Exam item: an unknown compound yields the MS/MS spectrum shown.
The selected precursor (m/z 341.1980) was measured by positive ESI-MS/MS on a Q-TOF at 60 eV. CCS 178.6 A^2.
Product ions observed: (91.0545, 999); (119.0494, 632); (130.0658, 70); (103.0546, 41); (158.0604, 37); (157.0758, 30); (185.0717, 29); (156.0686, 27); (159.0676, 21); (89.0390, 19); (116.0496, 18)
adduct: [M+H]+
formula: C19H24N4O2
smiles: CC(=O)N(C)C1CCN(C(=O)c2cccc(Cn3ccnc3)c2)CC1
